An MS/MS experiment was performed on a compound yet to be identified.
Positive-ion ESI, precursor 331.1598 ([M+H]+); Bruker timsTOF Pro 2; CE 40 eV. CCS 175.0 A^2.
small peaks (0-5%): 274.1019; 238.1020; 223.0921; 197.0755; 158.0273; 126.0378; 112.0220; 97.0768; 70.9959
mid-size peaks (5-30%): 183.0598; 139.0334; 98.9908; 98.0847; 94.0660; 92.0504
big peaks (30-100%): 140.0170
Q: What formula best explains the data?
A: C17H22N4OS
Q: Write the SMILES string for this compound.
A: Cc1nc(C(=O)N2CCN(Cc3cccnc3)CC2C)c(C)s1
